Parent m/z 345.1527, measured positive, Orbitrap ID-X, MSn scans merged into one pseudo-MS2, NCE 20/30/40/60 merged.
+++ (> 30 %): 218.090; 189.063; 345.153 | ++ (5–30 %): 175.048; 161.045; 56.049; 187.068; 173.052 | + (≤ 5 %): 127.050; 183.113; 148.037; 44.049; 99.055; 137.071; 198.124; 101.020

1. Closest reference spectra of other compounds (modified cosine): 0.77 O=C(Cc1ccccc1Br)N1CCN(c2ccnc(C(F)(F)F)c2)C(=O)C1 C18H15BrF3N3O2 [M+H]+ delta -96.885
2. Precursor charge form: [M+H]+
3. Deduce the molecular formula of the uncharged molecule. C15H19F3N4O2
4. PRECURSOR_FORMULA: C15H20F3N4O2+
5. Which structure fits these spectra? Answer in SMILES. CC(C)CNC(=O)N1CCN(c2ccnc(C(F)(F)F)c2)C(=O)C1
